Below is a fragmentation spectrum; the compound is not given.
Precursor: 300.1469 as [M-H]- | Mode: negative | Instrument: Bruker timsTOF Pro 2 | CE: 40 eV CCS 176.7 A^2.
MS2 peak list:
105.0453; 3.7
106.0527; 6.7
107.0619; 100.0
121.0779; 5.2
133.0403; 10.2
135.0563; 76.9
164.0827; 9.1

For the [M-H]- case the neutral comes to 300.1469 + 1.0073 = 301.1542 Da.
Elemental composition C15H19N5O2 (+1.0 ppm, RDBE 9), picked from 23 formulas within 10 ppm.
Fragment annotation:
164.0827 C8H10N3O-, loss of C7H8N2O
135.0563 C7H7N2O-, loss of C8H11N3O
133.0403 C7H5N2O-, loss of C8H13N3O
121.0779 C7H9N2-, loss of C8H9N3O2
107.0619 C6H7N2-, loss of C9H11N3O2
106.0527 C6H6N2-, loss of C9H12N3O2
105.0453 C6H5N2-, loss of C9H13N3O2
Substructure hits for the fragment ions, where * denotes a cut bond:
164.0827 *NC(=O)c1cc(C2CC2)n(C)n1
135.0563 *C1(c2ncc[nH]2)CCOC1
133.0403 *C(=O)c1cc(C2CC2)n(*)n1
121.0779 *c1cc(C2CC2)n(C)n1
The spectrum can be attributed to 5-cyclopropyl-N-[3-(1H-imidazol-2-yl)oxolan-3-yl]-1-methyl-1H-pyrazole-3-carboxamide, C15H19N5O2, Cn1nc(C(=O)NC2(c3ncc[nH]3)CCOC2)cc1C1CC1.
